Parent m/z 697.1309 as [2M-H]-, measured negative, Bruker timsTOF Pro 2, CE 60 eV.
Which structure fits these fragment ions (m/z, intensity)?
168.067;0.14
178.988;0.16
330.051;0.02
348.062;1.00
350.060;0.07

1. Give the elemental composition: C15H15ClF3NO3
2. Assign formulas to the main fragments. 348.062 C15H14ClF3NO3-, 168.067 C8H10NO3-
3. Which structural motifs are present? carboxylic acid, amide, benzene ring, trifluoromethyl, aryl chloride
4. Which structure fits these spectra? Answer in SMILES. O=C(NC1CCC(C(=O)O)CC1)c1cc(Cl)cc(C(F)(F)F)c1
